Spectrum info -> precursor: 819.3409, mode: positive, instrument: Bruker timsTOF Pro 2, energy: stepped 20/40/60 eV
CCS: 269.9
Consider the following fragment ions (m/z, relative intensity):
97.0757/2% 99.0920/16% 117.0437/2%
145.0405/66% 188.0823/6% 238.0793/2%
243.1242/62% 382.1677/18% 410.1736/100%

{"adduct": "[2M+H]+", "formula": "C20H20FN7O2", "groups": "amide; tertiary amine; benzene ring; piperazine; aryl fluoride", "smiles": "O=C(CN1CCN(C(=O)c2cccc(-n3cnnn3)c2)CC1)Nc1cccc(F)c1"}
